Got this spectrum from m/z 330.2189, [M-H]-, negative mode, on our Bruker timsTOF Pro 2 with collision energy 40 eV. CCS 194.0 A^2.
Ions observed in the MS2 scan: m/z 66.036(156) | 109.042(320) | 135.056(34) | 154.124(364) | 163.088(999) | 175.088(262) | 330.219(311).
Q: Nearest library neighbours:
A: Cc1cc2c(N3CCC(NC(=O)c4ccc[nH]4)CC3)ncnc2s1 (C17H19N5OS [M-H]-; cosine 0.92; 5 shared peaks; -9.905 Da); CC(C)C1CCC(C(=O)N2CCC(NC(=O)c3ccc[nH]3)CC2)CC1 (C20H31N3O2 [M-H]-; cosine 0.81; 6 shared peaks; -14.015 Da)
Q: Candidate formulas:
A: C19H29N3O2 (+0.6 ppm), C12H29N9S (-1.5 ppm), C16H30FN3O3 (-2.8 ppm), C12H26FN9O (+5.3 ppm), C16H33N3O2S (-9.6 ppm); 12 CHNOPSFCl formulas within 10 ppm
Q: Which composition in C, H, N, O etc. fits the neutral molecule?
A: C19H29N3O2
Q: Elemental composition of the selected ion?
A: C19H28N3O2-
Q: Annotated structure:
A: CC(C)(C(=O)N1CCC(NC(=O)c2ccc[nH]2)CC1)C1CCCC1
